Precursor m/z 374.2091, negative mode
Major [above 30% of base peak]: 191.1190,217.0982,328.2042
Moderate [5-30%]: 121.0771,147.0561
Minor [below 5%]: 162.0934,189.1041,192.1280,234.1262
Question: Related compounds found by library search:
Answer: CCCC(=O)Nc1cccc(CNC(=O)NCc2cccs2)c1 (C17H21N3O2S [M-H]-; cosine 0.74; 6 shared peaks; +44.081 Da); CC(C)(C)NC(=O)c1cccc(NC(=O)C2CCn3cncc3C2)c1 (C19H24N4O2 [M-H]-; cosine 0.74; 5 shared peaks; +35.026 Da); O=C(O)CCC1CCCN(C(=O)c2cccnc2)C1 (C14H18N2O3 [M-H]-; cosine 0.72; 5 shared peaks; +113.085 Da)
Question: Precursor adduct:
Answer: [M+HCOO]-
Question: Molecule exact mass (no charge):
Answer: 329.2103
Question: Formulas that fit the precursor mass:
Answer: C19H27N3O2 (+1.7 ppm), C18H32ClNO2 (-3.8 ppm), C12H24FN9O (+6.4 ppm); 19 CHNOPSFCl formulas within 10 ppm
Question: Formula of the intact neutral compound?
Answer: C19H27N3O2
Question: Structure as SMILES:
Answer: CC(C)C(=O)Nc1cccc(CNC(=O)NCC2CC=CCC2)c1
Question: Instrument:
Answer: Bruker timsTOF Pro 2
Question: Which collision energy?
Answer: 40 eV
Question: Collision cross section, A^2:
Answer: 194.7
